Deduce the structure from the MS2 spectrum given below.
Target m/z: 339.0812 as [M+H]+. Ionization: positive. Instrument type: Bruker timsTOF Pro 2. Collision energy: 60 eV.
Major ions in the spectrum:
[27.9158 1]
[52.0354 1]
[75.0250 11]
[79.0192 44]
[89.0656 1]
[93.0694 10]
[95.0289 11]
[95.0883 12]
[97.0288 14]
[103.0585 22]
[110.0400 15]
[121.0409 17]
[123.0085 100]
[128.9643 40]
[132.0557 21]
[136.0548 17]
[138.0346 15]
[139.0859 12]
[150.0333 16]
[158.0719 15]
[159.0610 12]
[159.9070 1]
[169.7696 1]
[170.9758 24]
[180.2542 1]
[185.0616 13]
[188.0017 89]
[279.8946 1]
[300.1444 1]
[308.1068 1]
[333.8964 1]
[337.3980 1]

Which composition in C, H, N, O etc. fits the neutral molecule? C15H15FN2O4S
Structure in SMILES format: Cc1oc(C(=O)Nc2ccc(C3CC3)c(F)c2)cc1S(N)(=O)=O
